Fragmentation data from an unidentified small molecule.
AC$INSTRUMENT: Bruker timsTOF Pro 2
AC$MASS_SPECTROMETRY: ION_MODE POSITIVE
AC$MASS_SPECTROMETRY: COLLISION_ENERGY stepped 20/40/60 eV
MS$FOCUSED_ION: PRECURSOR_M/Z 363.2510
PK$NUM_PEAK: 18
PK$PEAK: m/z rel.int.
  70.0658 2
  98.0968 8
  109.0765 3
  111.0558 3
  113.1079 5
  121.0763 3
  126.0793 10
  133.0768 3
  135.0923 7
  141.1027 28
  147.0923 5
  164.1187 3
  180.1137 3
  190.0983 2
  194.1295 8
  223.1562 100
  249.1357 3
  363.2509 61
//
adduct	[M+H]+
formula	C18H30N6O2
groups	amide, tertiary amine, urea, pyrrolidine, imidazole
smiles	CC(=O)NCC1CN(C(=O)NCC2(N(C)C)CC2)CC1c1cncn1C
